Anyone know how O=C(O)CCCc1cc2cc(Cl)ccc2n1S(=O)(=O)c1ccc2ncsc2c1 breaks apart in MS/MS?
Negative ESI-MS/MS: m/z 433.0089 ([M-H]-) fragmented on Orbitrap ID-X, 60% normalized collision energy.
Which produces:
m/z 134.007,100; 147.015,3; 150.001,4; 190.042,9; 192.058,2; 197.968,9; 296.017,3; 297.025,7; 309.025,3
